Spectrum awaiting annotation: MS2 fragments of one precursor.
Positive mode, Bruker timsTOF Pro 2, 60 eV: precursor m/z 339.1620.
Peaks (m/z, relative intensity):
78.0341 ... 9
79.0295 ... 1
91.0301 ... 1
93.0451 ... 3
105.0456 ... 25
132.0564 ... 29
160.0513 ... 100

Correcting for [M+H]+, the parent compound comes out at 339.1620 - 1.0073 = 338.1547 Da.
Even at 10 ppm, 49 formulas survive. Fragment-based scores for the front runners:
C19H19FN4O +1.3 ppm, 100%
C16H20F2N4O2 -2.1 ppm, 100%
C11H18N10O3 -4.8 ppm, 100%
Candidates C19H19FN4O and C11H18N10O3 share identical fragment coverage; final call C19H19FN4O (+1.3 ppm, RDBE 12).
Key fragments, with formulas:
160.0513 C8H6N3O+, loss of C11H14FN
78.0341 C5H4N+, loss of C14H16FN3O
Interpreted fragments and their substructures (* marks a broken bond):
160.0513 *C(=O)c1cnn2ccc(C)nc12
The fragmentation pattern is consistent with Cc1ccn2ncc(C(=O)N3CCCC3Cc3cccc(F)c3)c2n1, formula C19H19FN4O.
